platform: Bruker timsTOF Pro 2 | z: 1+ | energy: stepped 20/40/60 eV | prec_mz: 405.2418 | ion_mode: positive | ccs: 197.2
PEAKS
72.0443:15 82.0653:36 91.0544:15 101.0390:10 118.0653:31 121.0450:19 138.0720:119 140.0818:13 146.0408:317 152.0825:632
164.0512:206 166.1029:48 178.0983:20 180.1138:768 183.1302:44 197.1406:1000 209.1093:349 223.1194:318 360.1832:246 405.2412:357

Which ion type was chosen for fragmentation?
[M+H]+
What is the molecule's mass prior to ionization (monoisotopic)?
404.2336
Candidate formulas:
C20H29FN6O2 (+2.3 ppm), C14H34ClFN6O4 (+7.7 ppm), C24H36O3S (-9.9 ppm); 64 CHNOPSFCl formulas within 10 ppm
Which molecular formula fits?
C20H29FN6O2
rdbe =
9
Which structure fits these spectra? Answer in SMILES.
CN(C)C(CNC(=O)NCCCn1nc2n(c1=O)CCCC2)c1cccc(F)c1
